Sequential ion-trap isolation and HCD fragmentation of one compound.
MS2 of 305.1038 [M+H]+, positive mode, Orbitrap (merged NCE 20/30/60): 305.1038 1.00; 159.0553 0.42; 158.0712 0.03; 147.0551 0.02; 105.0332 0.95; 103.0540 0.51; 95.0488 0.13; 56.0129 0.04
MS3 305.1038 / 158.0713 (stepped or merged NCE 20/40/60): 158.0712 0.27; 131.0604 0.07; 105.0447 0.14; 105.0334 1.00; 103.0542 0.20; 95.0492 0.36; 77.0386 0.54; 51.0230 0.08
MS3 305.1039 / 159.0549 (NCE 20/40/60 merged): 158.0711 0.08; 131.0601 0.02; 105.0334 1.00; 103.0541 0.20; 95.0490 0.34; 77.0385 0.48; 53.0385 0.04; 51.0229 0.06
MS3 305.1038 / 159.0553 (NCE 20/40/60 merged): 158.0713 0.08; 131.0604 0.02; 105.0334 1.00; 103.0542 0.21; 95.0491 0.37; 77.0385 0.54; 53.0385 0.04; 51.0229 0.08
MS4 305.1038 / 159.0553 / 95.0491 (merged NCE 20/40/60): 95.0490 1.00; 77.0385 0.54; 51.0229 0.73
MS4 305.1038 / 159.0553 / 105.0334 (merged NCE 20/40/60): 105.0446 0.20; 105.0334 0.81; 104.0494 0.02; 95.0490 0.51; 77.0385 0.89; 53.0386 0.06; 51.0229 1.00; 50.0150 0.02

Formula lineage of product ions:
C17H13N4O2+, minus C8H6N2O gives C9H7N2O+, minus C2H2N2 gives C7H5O+
formula	C17H12N4O2
smiles	o1c(Cn2cnc3ccccc3c2=O)nnc1-c1ccccc1
